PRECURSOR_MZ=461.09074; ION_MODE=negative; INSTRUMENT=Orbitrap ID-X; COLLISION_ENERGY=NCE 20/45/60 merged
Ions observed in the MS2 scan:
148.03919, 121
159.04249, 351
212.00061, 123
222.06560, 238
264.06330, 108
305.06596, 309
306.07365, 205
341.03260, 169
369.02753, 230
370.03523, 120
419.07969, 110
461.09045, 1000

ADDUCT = [M-H]-
FORMULA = C23H18N4O5S
SMILES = O=C1COc2ccc(S(=O)(=O)Nc3ccc4ncn(Cc5ccccc5)c(=O)c4c3)cc2N1
NAME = N-(3-benzyl-4-oxo-3,4-dihydroquinazolin-6-yl)-3-oxo-3,4-dihydro-2H-1,4-benzoxazine-6-sulfonamide
